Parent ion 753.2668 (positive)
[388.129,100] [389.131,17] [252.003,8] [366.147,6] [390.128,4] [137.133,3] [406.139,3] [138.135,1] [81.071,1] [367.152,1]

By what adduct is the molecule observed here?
[2M+Na]+
Neutral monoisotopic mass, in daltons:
365.1385
Anyone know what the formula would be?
C15H22F3N3O2S
Calc. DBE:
5
Predicted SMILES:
CC1(C)C2CCC1(C)C(NS(=O)(=O)c1cnn(CC(F)(F)F)c1)C2
What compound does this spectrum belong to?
1-(2,2,2-trifluoroethyl)-N-{1,7,7-trimethylbicyclo[2.2.1]heptan-2-yl}-1H-pyrazole-4-sulfonamide
Instrument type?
Bruker timsTOF Pro 2
Which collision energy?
60 eV
Collision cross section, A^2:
275.9
